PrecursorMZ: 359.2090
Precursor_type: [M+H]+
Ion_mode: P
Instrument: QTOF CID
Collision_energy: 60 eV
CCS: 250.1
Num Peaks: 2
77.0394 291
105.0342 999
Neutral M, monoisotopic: 358.2005
Formula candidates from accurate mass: C13H28F2N4O5 (-2.9 ppm), C19H26N4O3 (+3.4 ppm), C14H32FN2O5P (-4.4 ppm), C16H30N4O3S (-6.0 ppm); 43 CHNOPSFCl formulas within 10 ppm
Elemental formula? C19H26N4O3
Are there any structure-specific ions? 105.0342 = benzoyl, 77.0394 = phenyl
Annotation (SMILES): CCNC(=O)N1CCC(NC(=O)C2CCCN2C(=O)c2ccccc2)C1
